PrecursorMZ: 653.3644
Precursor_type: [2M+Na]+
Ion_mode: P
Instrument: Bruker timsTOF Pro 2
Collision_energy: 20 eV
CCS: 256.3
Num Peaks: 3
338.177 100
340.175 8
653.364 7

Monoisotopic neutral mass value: 315.1868. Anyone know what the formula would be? C16H29NO3S.
